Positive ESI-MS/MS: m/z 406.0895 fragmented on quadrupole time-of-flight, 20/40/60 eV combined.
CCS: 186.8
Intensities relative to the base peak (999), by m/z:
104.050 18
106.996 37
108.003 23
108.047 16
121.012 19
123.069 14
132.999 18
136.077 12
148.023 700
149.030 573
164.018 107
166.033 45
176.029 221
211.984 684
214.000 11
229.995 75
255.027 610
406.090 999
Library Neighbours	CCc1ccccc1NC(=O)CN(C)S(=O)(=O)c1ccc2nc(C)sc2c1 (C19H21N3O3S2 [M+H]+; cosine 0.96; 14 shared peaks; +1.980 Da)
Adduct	[M+H]+
Neutral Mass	405.0817
Formula	C18H19N3O4S2
Fragments	211.984 C8H6NO2S2+; 149.030 C8H7NS+; 148.023 C8H6NS+
Name	N-(4-methoxyphenyl)-2-(N-methyl-2-methyl-1,3-benzothiazole-6-sulfonamido)acetamide
Smiles	COc1ccc(NC(=O)CN(C)S(=O)(=O)c2ccc3nc(C)sc3c2)cc1
